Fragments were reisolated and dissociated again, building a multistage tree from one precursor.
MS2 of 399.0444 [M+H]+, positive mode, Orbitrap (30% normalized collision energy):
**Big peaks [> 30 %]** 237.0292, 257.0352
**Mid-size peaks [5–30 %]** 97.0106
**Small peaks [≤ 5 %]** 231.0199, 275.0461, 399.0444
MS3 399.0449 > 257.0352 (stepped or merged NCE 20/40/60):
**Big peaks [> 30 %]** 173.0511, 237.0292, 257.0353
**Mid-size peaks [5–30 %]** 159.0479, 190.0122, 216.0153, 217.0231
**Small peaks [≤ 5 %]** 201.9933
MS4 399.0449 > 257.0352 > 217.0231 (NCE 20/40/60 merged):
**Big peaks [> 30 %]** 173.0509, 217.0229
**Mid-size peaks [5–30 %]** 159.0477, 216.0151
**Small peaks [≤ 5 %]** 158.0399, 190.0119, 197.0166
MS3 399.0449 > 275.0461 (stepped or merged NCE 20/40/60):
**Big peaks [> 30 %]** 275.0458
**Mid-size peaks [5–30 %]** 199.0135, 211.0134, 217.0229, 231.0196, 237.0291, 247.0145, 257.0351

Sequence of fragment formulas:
C17H14F3N2O2S2+ -(C6H6O2S)-> C11H8F3N2S+ -(F2H2)-> C11H6FN2S+
C17H14F3N2O2S2+ -(C6H4OS)-> C11H10F3N2OS+
Q: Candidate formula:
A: C17H13F3N2O2S2
Q: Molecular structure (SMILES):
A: O=C(Cc1cccs1)OC1CN(c2nc3c(C(F)(F)F)cccc3s2)C1
